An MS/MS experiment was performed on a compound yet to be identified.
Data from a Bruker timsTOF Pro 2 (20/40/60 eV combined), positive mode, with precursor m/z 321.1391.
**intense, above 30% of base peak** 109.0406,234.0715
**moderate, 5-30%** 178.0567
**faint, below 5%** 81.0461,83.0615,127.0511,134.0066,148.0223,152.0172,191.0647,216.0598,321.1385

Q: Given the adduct [M+H]+, what is the neutral mass? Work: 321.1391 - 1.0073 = 320.1318 Da.
10 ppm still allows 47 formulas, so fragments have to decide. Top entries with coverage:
C12H21FN4O3S -0.1 ppm, 100%
C10H15F3N8O -0.8 ppm, 98%
C15H20N4O2S +3.5 ppm, 100%
C11H20N4O7 -4.3 ppm, 100%
C15H20N4O2S and C11H20N4O7 explain the fragments about equally well. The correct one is C15H20N4O2S (+3.5 ppm, RDBE 8).
Annotated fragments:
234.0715 C11H12N3OS+, loss of morpholine (C4H9NO)
216.0598 C11H10N3S+, loss of C4H11NO2
178.0567 C9H10N2S+, loss of C6H11N2O2
109.0406 C5H5N2O+, loss of C10H16N2OS
83.0615 C4H7N2+, loss of C11H14N2O2S
Final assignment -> 1-methyl-N-[2-(morpholin-4-yl)-2-(thiophen-2-yl)ethyl]-1H-imidazole-2-carboxamide, C15H20N4O2S, Cn1ccnc1C(=O)NCC(c1cccs1)N1CCOCC1
